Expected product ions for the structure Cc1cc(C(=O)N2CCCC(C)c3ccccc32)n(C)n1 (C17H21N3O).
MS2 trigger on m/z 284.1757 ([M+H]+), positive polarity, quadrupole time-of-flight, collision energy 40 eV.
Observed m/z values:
146.061 (I=100) <C9H8NO+>; 128.050 (I=98) <C9H6N+>; 132.045 (I=43) <C8H6NO+>
123.056 (I=35) <C6H7N2O+>; 160.076 (I=19) <C10H10NO+>; 284.176 (I=15) <C17H22N3O+>
142.066 (I=11) <C10H8N+>; 118.065 (I=11) <C8H8N+>
